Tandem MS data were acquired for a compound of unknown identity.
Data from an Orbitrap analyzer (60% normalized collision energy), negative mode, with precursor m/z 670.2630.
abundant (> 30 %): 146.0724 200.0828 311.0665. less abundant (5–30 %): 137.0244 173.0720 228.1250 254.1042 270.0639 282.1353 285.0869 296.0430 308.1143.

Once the [M+HCOO]- adduct is accounted for, M = 670.2630 - 44.9982 = 625.2648 Da.
Formula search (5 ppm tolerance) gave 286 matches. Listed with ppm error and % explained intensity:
C33H35N7O6 -0.1 ppm, 100%
C29H40FN3O11 +0.2 ppm, 100%
C29H39F4N7S2 +0.6 ppm, 100%
C33H43N3O5S2 +0.6 ppm, 100%
Candidate C33H35N7O6 preferred (-0.1 ppm, RDBE 20); candidates such as C29H40FN3O11 achieve the same coverage only with more heteroatom kinds.
Top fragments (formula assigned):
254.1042 C13H12N5O-, loss of C21H24N2O7
228.1250 C12H14N5-, loss of C22H22N2O8
173.0720 C10H9N2O-, loss of C24H27N5O7
Result: CHMFL-BMX-078 | C33H35N7O6 | C=CC(=O)Nc1cc(Nc2ncc(C(=O)Nc3cc(NC(=O)c4cc(OC)c(OC)c(OC)c4)ccc3C)c(NC)n2)ccc1C
